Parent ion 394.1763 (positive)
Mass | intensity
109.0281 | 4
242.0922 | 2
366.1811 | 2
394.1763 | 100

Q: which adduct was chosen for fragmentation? [M+H]+
How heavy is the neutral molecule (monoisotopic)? 393.1689
Based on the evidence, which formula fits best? C22H23N3O4
What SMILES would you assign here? C=C(C)COc1ccc(-c2nc(N)ncc2Oc2ccccc2OCC)c(O)c1
Which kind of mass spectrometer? Orbitrap ID-X
Energy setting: NCE 20%
